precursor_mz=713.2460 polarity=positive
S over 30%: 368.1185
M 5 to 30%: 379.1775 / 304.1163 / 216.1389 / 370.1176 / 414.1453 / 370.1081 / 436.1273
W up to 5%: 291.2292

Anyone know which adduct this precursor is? [2M+Na]+. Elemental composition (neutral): C15H24ClN3O2S. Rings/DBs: 5. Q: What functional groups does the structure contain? aniline nitrogen, sulfonamide, benzene ring, piperazine, aryl chloride. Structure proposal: Cc1cccc(Cl)c1N1CCN(S(=O)(=O)N(C)C(C)C)CC1. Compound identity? 4-(2-chloro-6-methylphenyl)-N-methyl-N-(propan-2-yl)piperazine-1-sulfonamide. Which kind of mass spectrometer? Bruker timsTOF Pro 2. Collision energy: stepped 20/40/60 eV. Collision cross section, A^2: 266.3.
